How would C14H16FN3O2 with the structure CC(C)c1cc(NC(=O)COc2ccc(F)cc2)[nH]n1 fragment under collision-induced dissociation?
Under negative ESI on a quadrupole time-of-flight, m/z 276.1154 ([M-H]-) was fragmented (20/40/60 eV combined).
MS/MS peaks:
Large [30-100%] at m/z 111.0254 218.1099.
Medium [5-30%] at m/z 91.0188 164.0829 276.1164.
Small [0-5%] at m/z 150.0670.
CCS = 169.1
